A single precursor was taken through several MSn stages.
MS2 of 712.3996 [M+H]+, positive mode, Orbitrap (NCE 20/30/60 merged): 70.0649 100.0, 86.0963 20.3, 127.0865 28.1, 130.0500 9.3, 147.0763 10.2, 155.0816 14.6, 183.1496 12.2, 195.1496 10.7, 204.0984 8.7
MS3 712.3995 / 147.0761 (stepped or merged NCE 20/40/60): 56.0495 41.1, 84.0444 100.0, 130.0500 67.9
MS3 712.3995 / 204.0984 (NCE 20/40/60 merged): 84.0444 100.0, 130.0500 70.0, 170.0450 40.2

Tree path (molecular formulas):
C31H54N9O10+, minus C26H43N7O7 gives C5H11N2O3+
C31H54N9O10+, minus C24H40N6O6 gives C7H14N3O4+
1. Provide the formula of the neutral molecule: C31H53N9O10
2. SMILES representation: CCC(C)C(NC(=O)CNC(=O)C(CC(C)C)NC(=O)C1CCCN1C(=O)CN)C(=O)NC(C)C(=O)NCC(=O)NC(CCC(N)=O)C(=O)O
3. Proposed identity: Gplgiagq
